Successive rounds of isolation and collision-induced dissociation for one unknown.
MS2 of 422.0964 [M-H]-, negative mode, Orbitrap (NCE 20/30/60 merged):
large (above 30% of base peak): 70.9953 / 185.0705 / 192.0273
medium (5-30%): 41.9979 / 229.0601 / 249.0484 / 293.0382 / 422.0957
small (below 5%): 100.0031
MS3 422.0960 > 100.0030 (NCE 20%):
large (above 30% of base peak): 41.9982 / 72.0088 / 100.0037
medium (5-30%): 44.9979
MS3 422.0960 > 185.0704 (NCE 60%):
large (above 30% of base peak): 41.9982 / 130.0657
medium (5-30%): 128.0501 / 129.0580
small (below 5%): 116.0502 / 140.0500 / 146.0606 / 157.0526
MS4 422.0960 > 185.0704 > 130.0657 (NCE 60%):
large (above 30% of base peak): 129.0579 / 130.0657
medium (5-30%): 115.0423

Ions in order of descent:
C22H17FN3O3S- -(C19H15FN2S)-> C3H2NO3-
Formula: C22H18FN3O3S
Smiles: Cc1nc(-c2ccccc2F)sc1C(=O)NC(Cc1c[nH]c2ccccc12)C(=O)O
